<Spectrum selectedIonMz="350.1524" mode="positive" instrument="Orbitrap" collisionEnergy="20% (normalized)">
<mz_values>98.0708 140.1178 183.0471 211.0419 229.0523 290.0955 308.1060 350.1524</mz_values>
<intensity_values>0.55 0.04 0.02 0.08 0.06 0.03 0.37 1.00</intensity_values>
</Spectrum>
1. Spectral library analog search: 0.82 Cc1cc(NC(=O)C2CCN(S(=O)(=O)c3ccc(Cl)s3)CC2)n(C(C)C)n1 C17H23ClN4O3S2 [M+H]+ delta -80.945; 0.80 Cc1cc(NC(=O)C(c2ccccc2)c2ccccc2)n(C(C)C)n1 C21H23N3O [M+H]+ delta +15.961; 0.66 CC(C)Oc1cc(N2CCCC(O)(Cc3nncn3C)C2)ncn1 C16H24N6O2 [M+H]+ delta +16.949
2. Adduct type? [M+H]+
3. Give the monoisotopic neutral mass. 349.1460
4. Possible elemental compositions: C16H25ClFNO4 (-1.4 ppm), C17H23N3O3S (-2.5 ppm), C9H22ClF2N7O3 (+3.0 ppm), C13H25ClN5O2P (+4.8 ppm); 32 CHNOPSFCl formulas within 5 ppm
5. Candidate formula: C17H23N3O3S
6. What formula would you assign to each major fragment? 308.1060 C14H18N3O3S+; 211.0419 C10H11O3S+; 140.1178 C7H14N3+; 98.0708 C4H8N3+
7. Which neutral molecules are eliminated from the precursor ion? C3H6 (propene) to 308.1060
8. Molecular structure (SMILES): Cc1cc(NC(=O)CCCS(=O)(=O)c2ccccc2)n(C(C)C)n1
